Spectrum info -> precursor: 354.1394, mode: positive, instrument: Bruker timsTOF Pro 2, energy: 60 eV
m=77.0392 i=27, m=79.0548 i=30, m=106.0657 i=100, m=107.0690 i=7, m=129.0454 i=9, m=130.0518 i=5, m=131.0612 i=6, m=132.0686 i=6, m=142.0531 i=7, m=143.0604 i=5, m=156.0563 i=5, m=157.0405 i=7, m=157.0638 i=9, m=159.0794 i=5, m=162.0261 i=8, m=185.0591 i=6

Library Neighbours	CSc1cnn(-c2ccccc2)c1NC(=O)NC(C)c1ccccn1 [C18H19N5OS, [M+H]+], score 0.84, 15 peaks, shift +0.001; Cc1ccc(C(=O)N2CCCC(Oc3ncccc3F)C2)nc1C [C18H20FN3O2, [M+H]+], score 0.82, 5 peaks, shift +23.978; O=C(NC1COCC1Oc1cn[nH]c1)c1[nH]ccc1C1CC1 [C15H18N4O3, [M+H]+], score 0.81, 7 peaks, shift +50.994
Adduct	[M+H]+
Neutral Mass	353.1310
Candidate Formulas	C12H24ClF4N3S (+1.6 ppm), C23H16FN3 (-2.0 ppm), C18H19N5OS (+3.1 ppm); 69 CHNOPSFCl formulas within 10 ppm
Formula	C18H19N5OS
Diagnostic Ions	77.0392 = phenyl
Smiles	CSc1cnn(-c2ccccc2)c1NC(=O)NCc1cccc(C)n1
